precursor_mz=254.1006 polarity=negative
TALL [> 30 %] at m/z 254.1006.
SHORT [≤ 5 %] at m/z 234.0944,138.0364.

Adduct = [M-H]-
Formula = C13H15F2NO2
Smiles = O=C(Nc1ccc(OC(F)F)cc1)C1CCCC1
Instrument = Orbitrap ID-X
Collision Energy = NCE 20
